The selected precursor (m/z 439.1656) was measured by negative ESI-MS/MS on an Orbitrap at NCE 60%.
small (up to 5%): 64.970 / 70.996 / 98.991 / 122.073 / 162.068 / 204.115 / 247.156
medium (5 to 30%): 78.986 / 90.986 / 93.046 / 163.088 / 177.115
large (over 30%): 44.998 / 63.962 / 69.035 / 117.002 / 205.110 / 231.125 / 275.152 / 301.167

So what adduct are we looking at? [M+HCOO]-. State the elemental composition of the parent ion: C19H27N4O6S-. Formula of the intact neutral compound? C18H26N4O4S. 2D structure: C1CS(=O)(=O)CC1N1CCN(C(=O)c2ccnc(NC(=O)C(C)C)c2)CC1.
